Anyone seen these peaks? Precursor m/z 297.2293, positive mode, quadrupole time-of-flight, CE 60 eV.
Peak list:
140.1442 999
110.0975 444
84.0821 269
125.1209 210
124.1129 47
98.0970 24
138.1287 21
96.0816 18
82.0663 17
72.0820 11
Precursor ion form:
[M+H]+
Enter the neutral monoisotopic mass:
296.2212
Any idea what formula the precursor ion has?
C15H29N4O2+
Product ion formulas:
140.1442 C9H18N+; 110.0975 C7H12N+; 84.0821 C5H10N+
Any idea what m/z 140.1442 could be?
C9H18N+
What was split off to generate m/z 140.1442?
C6H11N3O2
Any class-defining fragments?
84.0821 = tetrahydropyridinium (piperidine type)
Which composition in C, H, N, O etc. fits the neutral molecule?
C15H28N4O2
Unsaturation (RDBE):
4
Contained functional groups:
amide; tertiary amine; urea; piperidine
Structure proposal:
CNC(=O)NC1CN(C(=O)C(C(C)C)N2CCCCC2)C1
